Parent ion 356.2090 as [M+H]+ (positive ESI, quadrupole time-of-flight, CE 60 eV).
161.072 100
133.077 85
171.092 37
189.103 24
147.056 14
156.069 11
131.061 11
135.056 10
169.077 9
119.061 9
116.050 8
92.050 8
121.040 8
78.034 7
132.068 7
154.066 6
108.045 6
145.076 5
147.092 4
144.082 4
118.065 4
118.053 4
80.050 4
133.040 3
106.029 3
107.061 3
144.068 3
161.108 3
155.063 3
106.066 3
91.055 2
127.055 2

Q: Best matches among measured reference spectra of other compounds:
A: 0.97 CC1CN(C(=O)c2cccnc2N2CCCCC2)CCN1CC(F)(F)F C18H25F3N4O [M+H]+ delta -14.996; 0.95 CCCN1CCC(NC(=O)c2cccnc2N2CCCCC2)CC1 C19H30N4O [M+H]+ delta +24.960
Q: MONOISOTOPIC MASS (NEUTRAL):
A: 355.2008
Q: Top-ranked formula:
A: C19H25N5O2
Q: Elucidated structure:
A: Cc1cnn(C2C(O)CC2NC(=O)c2cccnc2N2CCCCC2)c1
Q: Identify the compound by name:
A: N-[(1S,2R,3R)-3-hydroxy-2-(4-methyl-1H-pyrazol-1-yl)cyclobutyl]-2-(piperidin-1-yl)pyridine-3-carboxamide
